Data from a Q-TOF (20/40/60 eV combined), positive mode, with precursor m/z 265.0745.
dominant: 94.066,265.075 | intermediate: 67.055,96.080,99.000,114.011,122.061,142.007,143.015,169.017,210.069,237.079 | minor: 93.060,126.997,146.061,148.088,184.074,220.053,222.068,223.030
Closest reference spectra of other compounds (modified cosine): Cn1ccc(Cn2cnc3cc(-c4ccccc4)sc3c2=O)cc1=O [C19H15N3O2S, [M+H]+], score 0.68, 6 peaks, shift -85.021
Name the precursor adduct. [M+H]+
Neutral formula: C13H13ClN2O2
Interpreted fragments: 237.079 C12H14ClN2O+; 210.069 C11H13ClNO+; 142.007 C6H5ClNO+; 114.011 C5H5ClN+; 94.066 C6H8N+
Observed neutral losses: CO (carbon monoxide) to 237.079
Can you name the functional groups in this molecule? amide; phenol; nitrile; benzene ring; aryl chloride
Structure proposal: N#CC1(C(=O)Nc2ccc(Cl)cc2O)CCCC1
